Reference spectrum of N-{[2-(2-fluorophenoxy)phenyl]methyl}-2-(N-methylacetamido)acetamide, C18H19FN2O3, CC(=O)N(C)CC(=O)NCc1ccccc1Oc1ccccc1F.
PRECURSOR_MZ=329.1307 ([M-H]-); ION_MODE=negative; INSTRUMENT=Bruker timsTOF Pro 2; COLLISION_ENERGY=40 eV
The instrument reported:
strong (>30%): 181.0780 110.0408
medium (5-30%): 111.0258 [C6H4FO-]
weak (<5%): 187.0543 112.0396 [C5H6NO2-] 111.0234
CCS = 178.5
